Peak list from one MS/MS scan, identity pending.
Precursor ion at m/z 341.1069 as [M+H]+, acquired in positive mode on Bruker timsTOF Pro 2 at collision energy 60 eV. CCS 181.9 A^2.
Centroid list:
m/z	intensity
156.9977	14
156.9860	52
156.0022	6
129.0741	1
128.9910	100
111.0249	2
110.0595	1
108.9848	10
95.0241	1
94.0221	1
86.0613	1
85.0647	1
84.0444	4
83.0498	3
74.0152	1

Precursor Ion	C16H19ClFN2O3+
Fragments	156.9860 C7H3ClFO+; 156.0022 C7H4ClFN+; 128.9910 C6H3ClF+; 84.0444 C4H6NO+
Formula	C16H18ClFN2O3
Groups	amide, lactam, benzene ring, aryl fluoride, aryl chloride
Name	3-chloro-5-fluoro-N-[1-(oxan-4-yl)-2-oxopyrrolidin-3-yl]benzamide
Smiles	O=C(NC1CCN(C2CCOCC2)C1=O)c1cc(F)cc(Cl)c1
